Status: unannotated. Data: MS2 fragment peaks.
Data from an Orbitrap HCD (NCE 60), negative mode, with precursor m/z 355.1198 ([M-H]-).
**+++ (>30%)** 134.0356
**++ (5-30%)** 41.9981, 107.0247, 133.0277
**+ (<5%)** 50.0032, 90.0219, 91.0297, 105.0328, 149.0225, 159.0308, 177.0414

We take [M-H]-, so the intact neutral weighs 355.1198 + 1.0073 = 356.1271 Da.
5 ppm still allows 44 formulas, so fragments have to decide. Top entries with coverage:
C11H14F2N10O2 +0.4 ppm, 100%
C21H16N4O2 -0.7 ppm, 100%
C12H18FN8O2P -1.0 ppm, 100%
C13H20N6O4S +1.1 ppm, 100%
C18H17FN4O3 -3.9 ppm, 100%
Coverage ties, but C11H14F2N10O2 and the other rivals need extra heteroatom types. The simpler C21H16N4O2 is right (-0.7 ppm; RDBE 16).
Fragment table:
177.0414 C7H5N4O2-, loss of C14H10
134.0356 C6H4N3O-, loss of C15H11NO
133.0277 C6H3N3O-, loss of C15H12NO
41.9981 CNO-, loss of C20H15N3O; cyanate
Fragment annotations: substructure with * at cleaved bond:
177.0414 *N(*)C(=O)c1ccc2[nH]c(=O)[nH]c2n1
134.0356 *c1ccc2[nH]c(=O)[nH]c2n1
133.0277 *c1ccc2[nH]c(=O)[nH]c2n1
Assigned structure O=C(c1ccc2[nH]c(=O)[nH]c2n1)N1Cc2ccccc2-c2ccccc2C1; molecular formula C21H16N4O2.
